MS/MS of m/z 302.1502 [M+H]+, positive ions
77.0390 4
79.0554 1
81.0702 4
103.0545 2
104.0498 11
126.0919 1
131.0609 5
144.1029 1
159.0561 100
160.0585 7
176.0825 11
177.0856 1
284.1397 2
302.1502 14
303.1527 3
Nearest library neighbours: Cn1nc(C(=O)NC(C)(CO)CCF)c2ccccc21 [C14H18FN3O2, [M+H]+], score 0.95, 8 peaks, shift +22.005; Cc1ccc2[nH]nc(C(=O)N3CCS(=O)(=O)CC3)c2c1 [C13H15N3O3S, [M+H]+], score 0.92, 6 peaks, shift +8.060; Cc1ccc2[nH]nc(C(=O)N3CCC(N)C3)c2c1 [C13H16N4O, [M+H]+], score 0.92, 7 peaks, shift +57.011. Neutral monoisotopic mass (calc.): 301.1426. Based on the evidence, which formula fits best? C16H19N3O3. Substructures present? carboxylic acid; amide; benzene ring; pyrazole. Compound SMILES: Cc1ccc2[nH]nc(C(=O)NC3CCC(C(=O)O)CC3)c2c1. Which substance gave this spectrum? 4-(5-methyl-1H-indazole-3-amido)cyclohexane-1-carboxylic acid. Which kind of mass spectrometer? Bruker timsTOF Pro 2. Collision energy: 20/40/60 eV combined. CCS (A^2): 261.9.
